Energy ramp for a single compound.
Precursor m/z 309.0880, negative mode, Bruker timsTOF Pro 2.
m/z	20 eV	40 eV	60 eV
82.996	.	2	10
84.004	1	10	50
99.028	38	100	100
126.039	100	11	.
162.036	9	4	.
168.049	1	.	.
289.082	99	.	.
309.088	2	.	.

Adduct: [M-H]-. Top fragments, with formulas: 289.082 C15H14FN2OS-; 126.039 C6H8NS-. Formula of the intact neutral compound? C15H16F2N2OS. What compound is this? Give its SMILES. CC(C)c1ncsc1C(=O)NC(CF)c1ccc(F)cc1.
